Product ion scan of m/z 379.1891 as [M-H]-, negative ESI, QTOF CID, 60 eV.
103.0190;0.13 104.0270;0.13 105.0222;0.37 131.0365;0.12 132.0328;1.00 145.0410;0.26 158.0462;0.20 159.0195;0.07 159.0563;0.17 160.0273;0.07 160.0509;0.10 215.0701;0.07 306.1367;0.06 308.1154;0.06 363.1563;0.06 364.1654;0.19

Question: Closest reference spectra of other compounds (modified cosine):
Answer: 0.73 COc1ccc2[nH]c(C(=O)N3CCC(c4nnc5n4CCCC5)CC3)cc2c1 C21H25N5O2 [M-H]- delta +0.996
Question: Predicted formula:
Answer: C20H24N6O2
Question: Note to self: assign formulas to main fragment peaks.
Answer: 364.1654 C19H20N6O2-; 159.0563 C9H7N2O-; 145.0410 C8H5N2O-
Question: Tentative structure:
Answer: COc1cccc2c(C(=O)N3CCC(c4nnc5n4CCCC5)CC3)n[nH]c12
